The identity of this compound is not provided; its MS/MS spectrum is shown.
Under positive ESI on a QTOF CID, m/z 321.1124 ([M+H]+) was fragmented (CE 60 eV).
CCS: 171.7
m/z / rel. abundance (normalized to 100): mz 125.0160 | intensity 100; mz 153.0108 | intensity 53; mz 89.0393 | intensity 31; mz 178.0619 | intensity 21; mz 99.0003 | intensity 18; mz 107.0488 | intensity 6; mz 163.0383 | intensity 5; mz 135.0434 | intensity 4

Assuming [M+H]+, what neutral mass results? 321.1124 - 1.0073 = 320.1051 Da.
Of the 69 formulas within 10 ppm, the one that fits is C15H17ClN4O2 (+3.5 ppm, RDBE 9).
Main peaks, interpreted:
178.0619 C8H8N3O2+, loss of C7H10ClN
153.0108 C8H6ClO+, loss of C7H12N4O
125.0160 C7H6Cl+, loss of C8H12N4O2; chlorobenzyl
89.0393 C7H5+, loss of C8H13ClN4O2
Substructure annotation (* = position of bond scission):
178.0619 *C(=O)Nc1c(C(C)C)n[nH]c1C(*)=O
153.0108 *C(=O)c1ccc(C)cc1Cl
125.0160 *c1ccc(C)cc1Cl
89.0393 *c1ccc(C)cc1*
The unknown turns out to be 4-(2-chloro-4-methylbenzamido)-3-(propan-2-yl)-1H-pyrazole-5-carboxamide; its formula is C15H17ClN4O2 and its SMILES is n1[nH]c(C(N)=O)c(NC(=O)c2ccc(C)cc2Cl)c1C(C)C.
